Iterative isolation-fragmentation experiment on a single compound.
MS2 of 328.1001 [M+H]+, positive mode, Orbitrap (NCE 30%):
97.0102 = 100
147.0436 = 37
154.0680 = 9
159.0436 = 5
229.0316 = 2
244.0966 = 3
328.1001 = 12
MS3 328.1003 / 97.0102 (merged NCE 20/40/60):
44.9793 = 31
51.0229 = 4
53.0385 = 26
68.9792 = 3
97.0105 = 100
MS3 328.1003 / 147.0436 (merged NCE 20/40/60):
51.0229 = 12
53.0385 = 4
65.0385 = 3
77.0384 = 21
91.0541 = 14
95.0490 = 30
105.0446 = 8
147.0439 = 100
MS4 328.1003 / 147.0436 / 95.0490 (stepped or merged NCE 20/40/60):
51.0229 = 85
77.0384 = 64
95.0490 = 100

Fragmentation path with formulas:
C18H18NO3S+, minus C13H13NO3 gives C5H5S+
C18H18NO3S+, minus C9H11NOS gives C9H7O2+, minus C3O gives C6H7O+
Formula	C18H17NO3S
Smiles	CCCN(Cc1ccsc1)C(=O)c1cc(=O)c2ccccc2o1
